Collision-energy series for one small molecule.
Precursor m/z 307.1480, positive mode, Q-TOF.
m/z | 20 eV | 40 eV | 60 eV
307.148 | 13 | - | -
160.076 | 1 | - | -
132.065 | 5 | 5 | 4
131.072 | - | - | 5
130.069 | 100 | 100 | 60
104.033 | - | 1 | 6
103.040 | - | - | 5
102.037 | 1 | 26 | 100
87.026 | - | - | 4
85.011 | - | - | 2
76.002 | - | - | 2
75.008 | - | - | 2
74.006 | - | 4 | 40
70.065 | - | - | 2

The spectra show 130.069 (C6H12NS+) as the strongest signal at low energy, with 102.037 (C4H8NS+) taking its place at high energy.
Adduct: [M+H]+
Formula: C16H22N2O2S
Smiles: CC(C(=O)N1CCCc2cccc(O)c21)N1CCSCC1
